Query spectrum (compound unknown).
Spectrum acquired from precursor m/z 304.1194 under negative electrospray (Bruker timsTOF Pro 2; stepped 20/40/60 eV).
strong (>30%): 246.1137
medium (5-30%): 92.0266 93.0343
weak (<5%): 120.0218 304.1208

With [M-H]- as the ion type, we get M = 304.1194 + 1.0073 = 305.1267.
Got 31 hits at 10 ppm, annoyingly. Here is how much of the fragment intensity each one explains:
C9H19N7O3S -1.1 ppm, 100%
C16H19NO5 +1.2 ppm, 100%
C13H20FNO6 -2.6 ppm, 100%
C17H15N5O -3.2 ppm, 100%
C12H15N7O3 +10.0 ppm, 100%
Product-ion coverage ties C16H19NO5 with C17H15N5O; formula assigned as C16H19NO5 (+1.2 ppm, RDBE 8).
Explained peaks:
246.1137 C14H16NO3-, loss of C2H2O2
120.0218 C7H4O2-, loss of C9H14NO3
93.0343 C6H5O-, loss of C10H13NO4
92.0266 C6H4O-, loss of C10H14NO4
Fragment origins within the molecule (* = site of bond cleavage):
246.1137 *Oc1ccc(C(=O)N2CCOCC3(CC3)C2)cc1
120.0218 *Oc1ccc(C(*)=O)cc1
93.0343 *Oc1ccc(*)cc1
92.0266 *Oc1ccc(*)cc1
Confirmed: O=C(O)COc1ccc(C(=O)N2CCOCC3(CC3)C2)cc1 (C16H19NO5).
